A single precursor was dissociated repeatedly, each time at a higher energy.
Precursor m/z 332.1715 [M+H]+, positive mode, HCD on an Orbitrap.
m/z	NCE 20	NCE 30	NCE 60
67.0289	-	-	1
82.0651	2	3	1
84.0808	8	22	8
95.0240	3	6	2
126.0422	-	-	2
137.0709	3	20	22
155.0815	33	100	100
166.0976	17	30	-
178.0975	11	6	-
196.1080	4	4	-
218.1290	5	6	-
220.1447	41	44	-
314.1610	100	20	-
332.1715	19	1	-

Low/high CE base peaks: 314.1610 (C16H20N5O2+) / 155.0815 (C7H11N2O2+).
1. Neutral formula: C16H21N5O3
2. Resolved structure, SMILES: CCCc1cc(C(=O)N2CCC(n3cc(C(=O)O)cn3)CC2)n[nH]1
